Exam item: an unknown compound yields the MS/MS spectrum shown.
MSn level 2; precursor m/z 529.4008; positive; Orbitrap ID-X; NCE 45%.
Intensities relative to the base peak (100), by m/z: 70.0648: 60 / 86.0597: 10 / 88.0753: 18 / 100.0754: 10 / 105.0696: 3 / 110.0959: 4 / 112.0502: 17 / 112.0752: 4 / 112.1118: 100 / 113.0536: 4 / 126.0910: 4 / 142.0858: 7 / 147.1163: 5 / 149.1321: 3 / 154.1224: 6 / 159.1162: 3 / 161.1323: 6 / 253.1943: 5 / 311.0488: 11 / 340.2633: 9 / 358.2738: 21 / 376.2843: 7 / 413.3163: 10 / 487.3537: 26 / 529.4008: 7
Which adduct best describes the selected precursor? [M]+. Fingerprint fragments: 100.0754 = methylene-morpholinium, 70.0648 = pyrrolinium (proline/pyrrolidine immonium). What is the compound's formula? C32H53N2O4+. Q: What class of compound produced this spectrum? Lipids and lipid-like molecules > Steroids and steroid derivatives > Steroid esters. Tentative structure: C=CC[N+]1(C2CC3C4CCC5CC(O)C(N6CCOCC6)CC5(C)C4CCC3(C)C2OC(C)=O)CCCC1. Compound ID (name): Rocuronium.
